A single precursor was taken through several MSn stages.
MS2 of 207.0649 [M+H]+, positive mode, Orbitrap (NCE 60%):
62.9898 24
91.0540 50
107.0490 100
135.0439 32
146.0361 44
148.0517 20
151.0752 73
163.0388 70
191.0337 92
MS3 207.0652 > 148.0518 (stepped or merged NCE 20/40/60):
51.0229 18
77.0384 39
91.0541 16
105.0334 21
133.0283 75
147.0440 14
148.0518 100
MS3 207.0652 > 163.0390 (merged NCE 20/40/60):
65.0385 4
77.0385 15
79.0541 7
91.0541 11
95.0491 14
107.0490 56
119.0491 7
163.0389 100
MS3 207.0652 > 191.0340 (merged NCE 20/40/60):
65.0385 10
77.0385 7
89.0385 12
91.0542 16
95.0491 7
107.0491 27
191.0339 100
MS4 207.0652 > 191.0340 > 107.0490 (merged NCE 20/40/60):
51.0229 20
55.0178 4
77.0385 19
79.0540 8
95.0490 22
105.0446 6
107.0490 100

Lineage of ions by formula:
C11H11O4+ -(C2H3O2)-> C9H8O2+
C11H11O4+ -(C2H4O)-> C9H7O3+
C11H11O4+ -(CH4)-> C10H7O4+
Chemical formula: C11H10O4
Into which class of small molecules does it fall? Phenylpropanoids and polyketides > Coumarins and derivatives
Structure, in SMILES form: COc1cc2ccc(=O)oc2cc1OC
State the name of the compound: Scoparone
